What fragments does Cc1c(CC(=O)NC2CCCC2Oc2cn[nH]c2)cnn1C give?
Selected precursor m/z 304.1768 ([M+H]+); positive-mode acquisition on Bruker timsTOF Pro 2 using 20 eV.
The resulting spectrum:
84.081 249 C5H10N+
109.076 268 C6H9N2+
137.071 192 C7H9N2O+
154.098 29 C7H12N3O+
168.113 346 C8H14N3O+
188.144 47
220.145 94 C12H18N3O+
304.177 999 C15H22N5O2+
